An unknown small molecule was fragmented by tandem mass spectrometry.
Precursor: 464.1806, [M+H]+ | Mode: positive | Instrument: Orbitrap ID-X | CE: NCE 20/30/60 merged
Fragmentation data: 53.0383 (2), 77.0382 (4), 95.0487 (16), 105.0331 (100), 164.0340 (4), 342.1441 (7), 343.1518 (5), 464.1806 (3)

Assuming [M+H]+, what neutral mass results? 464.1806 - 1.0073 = 463.1733 Da.
Filtering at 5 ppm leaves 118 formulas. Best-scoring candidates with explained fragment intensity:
C19H26N7O5P 0.0 ppm, 100%
C20H26ClN7O4 -0.3 ppm, 100%
C20H25F4N3O5 +0.6 ppm, 100%
C25H25N3O6 -2.2 ppm, 100%
Equal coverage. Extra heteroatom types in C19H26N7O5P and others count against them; C25H25N3O6 stands (-2.2 ppm, RDBE 15).
Observed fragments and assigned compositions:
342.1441 C18H20N3O4+, loss of C7H6O2
164.0340 C8H6NO3+, loss of C17H20N2O3
105.0331 C7H5O+, loss of C18H21N3O5; benzoyl
77.0382 C6H5+, loss of C19H21N3O6; phenyl
Final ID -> CCOc1cc(NC(=O)c2ccc(C)c([N+](=O)[O-])c2)c(OCC)cc1NC(=O)c1ccccc1 | C25H25N3O6
